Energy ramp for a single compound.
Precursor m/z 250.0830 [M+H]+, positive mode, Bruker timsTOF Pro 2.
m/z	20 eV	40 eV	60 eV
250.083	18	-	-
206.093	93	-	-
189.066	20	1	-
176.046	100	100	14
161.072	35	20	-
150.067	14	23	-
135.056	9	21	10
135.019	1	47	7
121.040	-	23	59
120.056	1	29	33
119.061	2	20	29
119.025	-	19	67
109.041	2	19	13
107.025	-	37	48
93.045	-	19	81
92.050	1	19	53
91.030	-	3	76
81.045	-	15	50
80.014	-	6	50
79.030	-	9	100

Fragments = 206.093 C10H12N3O2+; 189.066 C10H9N2O2+; 176.046 C8H6N3O2+; 150.067 C7H8N3O+; 135.056 C7H7N2O+; 121.040 C6H5N2O+; 120.056 C6H6N3+; 119.025 C6H3N2O+
Formula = C11H11N3O4
Smiles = Cc1noc2ncc(NC(=O)C(C)C(=O)O)cc12
